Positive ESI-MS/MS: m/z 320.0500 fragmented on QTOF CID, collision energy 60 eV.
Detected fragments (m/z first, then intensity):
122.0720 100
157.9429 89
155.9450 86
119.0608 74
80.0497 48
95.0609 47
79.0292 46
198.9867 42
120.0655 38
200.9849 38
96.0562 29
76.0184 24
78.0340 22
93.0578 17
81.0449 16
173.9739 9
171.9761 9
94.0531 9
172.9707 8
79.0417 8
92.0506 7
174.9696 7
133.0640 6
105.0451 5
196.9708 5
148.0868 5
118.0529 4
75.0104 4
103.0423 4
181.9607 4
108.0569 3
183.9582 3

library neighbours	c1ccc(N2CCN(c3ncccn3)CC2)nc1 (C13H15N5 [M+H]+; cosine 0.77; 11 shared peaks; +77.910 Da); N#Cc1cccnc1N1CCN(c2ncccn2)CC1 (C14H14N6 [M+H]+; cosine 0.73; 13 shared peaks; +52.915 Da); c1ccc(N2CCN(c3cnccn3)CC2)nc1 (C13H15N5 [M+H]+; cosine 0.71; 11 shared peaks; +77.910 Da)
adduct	[M+H]+
formula	C13H14BrN5
smiles	Brc1ccc(N2CCN(c3ncccn3)CC2)nc1
